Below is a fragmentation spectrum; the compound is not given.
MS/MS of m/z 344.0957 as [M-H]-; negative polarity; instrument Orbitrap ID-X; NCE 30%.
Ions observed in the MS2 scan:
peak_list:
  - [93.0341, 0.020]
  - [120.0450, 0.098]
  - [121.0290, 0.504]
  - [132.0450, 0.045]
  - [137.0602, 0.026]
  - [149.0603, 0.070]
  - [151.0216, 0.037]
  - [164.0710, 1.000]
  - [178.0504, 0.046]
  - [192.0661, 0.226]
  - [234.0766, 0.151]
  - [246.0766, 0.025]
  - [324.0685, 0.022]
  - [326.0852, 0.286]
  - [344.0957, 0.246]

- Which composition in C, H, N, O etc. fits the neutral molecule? C18H19NO4S
- Compound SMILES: COC(=O)c1ccc(C(=O)NCC2(O)CCCc3sccc32)cc1
